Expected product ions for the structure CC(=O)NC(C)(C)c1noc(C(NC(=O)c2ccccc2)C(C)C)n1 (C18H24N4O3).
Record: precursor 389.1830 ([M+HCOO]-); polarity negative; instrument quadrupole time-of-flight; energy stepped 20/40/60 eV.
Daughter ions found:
strong (>30%): 343.178 217.098
medium (5-30%): 120.046
weak (<5%): 244.108 202.084 222.124
CCS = 194.8
